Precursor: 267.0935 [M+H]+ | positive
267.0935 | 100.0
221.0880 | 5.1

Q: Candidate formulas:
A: C8H13ClF2N6 (+1.5 ppm), C13H12F2N2O2 (-1.7 ppm), C8H18N4O2S2 (-3.4 ppm); 13 CHNOPSFCl formulas within 5 ppm
Q: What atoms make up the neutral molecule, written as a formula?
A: C13H12F2N2O2
Q: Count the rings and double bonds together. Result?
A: 8
Q: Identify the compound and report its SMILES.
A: Cc1nn(-c2ccc(F)cc2F)c(C)c1CC(=O)O
Q: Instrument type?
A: Orbitrap ID-X
Q: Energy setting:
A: NCE 20%
